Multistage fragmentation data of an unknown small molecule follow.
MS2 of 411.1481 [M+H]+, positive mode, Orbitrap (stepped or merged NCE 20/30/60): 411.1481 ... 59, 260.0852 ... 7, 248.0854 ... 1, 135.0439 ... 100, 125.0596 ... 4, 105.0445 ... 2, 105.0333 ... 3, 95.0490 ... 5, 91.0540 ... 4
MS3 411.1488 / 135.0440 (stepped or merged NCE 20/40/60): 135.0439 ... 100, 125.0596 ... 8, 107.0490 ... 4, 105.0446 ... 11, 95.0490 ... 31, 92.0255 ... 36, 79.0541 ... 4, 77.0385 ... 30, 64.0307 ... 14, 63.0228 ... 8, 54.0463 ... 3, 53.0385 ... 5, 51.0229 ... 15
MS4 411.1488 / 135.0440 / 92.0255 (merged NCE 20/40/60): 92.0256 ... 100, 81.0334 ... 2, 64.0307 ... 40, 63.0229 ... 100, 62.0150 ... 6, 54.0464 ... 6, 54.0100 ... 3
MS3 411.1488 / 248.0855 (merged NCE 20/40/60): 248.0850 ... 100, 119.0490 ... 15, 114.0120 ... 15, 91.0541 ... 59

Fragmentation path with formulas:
C21H23N4O3S+, minus C13H16N4OS gives C8H7O2+, minus C2H3O gives C6H4O+
C21H23N4O3S+, minus C9H9NO2 gives C12H14N3OS+
Question: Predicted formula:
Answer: C21H22N4O3S
Question: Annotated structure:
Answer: c1(OC)ccc(C(=O)NCc2nnc(SCC(=O)c3ccccc3)n2CC)cc1
